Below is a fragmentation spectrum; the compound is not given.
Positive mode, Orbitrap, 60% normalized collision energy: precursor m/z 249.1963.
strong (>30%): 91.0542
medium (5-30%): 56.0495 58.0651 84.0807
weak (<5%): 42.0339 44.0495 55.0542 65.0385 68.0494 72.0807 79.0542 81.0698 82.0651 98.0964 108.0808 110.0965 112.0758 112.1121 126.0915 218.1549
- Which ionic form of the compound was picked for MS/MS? [M+H]+
- Give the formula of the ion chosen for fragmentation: C15H25N2O+
- Identify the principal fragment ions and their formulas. 91.0542 C7H7+; 84.0807 C5H10N+; 58.0651 C3H8N+; 56.0495 C3H6N+; 55.0542 C4H7+
- Ion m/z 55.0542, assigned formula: C4H7+
- What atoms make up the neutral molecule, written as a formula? C15H24N2O
- 2D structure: c1ccc(COC2CCN(CCNC)CC2)cc1
